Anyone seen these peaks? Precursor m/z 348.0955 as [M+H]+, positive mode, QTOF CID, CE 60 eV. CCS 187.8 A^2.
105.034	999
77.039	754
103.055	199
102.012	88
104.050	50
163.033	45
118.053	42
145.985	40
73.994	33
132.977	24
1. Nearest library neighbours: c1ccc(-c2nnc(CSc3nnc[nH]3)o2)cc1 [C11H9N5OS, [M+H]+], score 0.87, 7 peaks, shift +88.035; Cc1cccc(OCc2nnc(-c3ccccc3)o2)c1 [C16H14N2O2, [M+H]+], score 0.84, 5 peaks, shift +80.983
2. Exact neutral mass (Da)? 347.0875
3. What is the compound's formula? C15H17N5OS2
4. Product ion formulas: 163.033 C8H7N2S+, 145.985 C3H4N3S2+, 118.053 C7H6N2+, 102.012 C2H4N3S+, 77.039 C6H5+
5. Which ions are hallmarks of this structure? 77.039 = phenyl
6. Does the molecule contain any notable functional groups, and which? thioether; benzene ring
7. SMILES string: CC(C)CNc1nnc(SCc2nnc(-c3ccccc3)o2)s1
8. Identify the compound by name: N-(2-methylpropyl)-5-{[(5-phenyl-1,3,4-oxadiazol-2-yl)methyl]sulfanyl}-1,3,4-thiadiazol-2-amine
